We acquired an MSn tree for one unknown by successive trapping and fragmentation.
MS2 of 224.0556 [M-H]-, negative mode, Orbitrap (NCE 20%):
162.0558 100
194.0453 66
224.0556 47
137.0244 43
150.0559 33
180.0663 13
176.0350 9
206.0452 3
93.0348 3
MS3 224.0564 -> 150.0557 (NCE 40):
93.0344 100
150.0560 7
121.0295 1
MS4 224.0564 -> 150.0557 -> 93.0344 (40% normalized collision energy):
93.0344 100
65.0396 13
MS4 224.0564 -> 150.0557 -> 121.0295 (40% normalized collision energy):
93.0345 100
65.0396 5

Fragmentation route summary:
C10H10NO5- -(C2H2O3)-> C8H8NO2- -(C2H3NO)-> C6H5O-
C10H10NO5- -(C2H2O3)-> C8H8NO2- -(CH3N)-> C7H5O2-
- From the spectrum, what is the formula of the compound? C10H11NO5
- Which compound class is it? Benzene and substituted derivatives / Benzoic acids and derivatives
- Which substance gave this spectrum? Madurastatin B2
- What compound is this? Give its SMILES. O=C(NC(CO)C(=O)O)c1ccccc1O
- Taxonomic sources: Actinomadura madurae
